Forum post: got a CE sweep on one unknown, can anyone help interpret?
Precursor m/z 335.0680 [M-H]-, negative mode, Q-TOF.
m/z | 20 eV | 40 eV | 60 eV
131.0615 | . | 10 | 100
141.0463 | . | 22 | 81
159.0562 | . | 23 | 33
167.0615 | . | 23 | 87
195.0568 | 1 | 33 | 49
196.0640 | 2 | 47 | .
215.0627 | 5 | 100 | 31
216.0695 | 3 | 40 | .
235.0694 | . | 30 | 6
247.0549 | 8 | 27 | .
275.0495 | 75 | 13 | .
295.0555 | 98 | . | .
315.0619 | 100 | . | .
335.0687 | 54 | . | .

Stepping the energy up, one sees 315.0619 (C13H13F2N2O3S-) lose its lead to 131.0615 (C8H7N2-).
Fragments	315.0619 C13H13F2N2O3S-, 295.0555 C13H12FN2O3S-, 275.0495 C13H11N2O3S-, 247.0549 C12H11N2O2S-, 215.0627 C12H8FN2O-, 167.0615 C11H7N2-, 159.0562 C9H7N2O-, 141.0463 C9H5N2-
Formula	C13H15F3N2O3S
Name	4,4,4-trifluoro-N-(1-methanesulfonyl-2,3-dihydro-1H-indol-4-yl)butanamide
Smiles	C(F)(F)(F)CCC(=O)Nc1cccc2c1CCN2S(C)(=O)=O
